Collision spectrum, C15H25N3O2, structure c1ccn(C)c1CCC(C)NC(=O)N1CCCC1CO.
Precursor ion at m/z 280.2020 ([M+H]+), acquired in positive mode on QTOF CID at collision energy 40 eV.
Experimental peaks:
LARGE, over 30%	102.092	94.066	84.081
MEDIUM, 5 to 30%	136.113	128.071	122.097	122.061	100.076	85.065	82.066	67.055
SMALL, up to 5%	179.118	111.045	93.058
